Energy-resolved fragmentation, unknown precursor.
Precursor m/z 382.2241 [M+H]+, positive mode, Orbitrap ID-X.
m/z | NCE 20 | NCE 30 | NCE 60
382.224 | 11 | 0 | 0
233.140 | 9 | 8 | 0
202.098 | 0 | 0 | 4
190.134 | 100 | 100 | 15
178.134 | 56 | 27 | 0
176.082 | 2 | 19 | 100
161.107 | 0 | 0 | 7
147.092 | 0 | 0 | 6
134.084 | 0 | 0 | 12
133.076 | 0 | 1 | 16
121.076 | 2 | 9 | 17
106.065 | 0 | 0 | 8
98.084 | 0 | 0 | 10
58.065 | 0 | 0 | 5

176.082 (C9H10N3O+) becomes the base peak at high energy, while 190.134 (C11H16N3+) holds that role at low energy.
fragments	190.134 C11H16N3+, 178.134 C10H16N3+, 176.082 C9H10N3O+, 134.084 C8H10N2+, 133.076 C8H9N2+, 121.076 C7H9N2+
formula	C21H27N5O2
smiles	CN1CCN(c2ccc(CNC(=O)NC3c4ccccc4CC3O)cn2)CC1
